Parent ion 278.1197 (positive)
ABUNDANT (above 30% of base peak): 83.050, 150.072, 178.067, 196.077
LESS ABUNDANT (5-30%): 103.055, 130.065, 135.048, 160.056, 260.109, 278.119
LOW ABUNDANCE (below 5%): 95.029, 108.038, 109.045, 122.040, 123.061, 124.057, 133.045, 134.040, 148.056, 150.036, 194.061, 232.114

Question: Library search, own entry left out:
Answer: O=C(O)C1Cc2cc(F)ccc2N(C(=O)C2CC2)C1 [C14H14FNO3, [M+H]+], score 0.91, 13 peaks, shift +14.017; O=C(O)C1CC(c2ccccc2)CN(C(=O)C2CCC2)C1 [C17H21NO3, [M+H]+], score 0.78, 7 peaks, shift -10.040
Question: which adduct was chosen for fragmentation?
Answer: [M+H]+
Question: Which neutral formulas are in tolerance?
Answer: C15H16FNO3 (+3.6 ppm), C9H18F3NO5 (-4.6 ppm), C11H15N7S (+5.3 ppm), C10H16F5NO2 (+8.3 ppm); 21 CHNOPSFCl formulas within 10 ppm
Question: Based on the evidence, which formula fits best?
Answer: C15H16FNO3
Question: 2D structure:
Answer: O=C(O)C1Cc2cc(F)ccc2N(C(=O)C2CCC2)C1
Question: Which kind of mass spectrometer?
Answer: Bruker timsTOF Pro 2
Question: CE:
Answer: stepped 20/40/60 eV
Question: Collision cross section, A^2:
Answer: 159.6
